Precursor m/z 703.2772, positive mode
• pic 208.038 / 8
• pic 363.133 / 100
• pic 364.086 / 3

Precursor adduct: [2M+Na]+
Assigned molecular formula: C19H20N2O4
Structural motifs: carboxylic acid; amide; benzene ring; pyridine; pyrrolidine
Please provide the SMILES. Cc1c(C(=O)N2CC3CCCC3(C(=O)O)C2)c(O)nc2ccccc12
Instrument: Bruker timsTOF Pro 2
Collision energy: 60 eV
CCS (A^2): 262.5
